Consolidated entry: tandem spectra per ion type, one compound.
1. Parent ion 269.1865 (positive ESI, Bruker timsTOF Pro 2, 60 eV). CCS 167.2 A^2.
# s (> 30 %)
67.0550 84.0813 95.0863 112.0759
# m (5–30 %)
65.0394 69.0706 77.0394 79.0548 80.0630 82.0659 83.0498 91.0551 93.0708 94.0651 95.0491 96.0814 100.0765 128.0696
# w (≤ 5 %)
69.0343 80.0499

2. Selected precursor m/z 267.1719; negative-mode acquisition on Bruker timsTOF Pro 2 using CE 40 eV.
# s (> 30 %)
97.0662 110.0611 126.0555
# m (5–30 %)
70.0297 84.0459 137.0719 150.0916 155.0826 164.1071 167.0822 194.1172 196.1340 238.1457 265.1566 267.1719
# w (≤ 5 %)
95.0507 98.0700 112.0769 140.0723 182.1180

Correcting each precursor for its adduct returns 268.1792 from 269.1865 as [M+H]+; 268.1792 from 267.1719 as [M-H]-.
Q: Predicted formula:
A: C14H24N2O3
Q: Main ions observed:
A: from the [M-H]- precursor, 167.0822 C8H11N2O2-; 155.0826 C7H11N2O2-; 126.0555 C6H8NO2-; 110.0611 C6H8NO-; 97.0662 C6H9O-
Q: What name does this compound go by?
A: N-{[1-(hydroxymethyl)cyclopentyl]methyl}-3-methyl-6-oxopiperidine-3-carboxamide
Q: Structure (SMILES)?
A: CC1(C(=O)NCC2(CO)CCCC2)CCC(=O)NC1
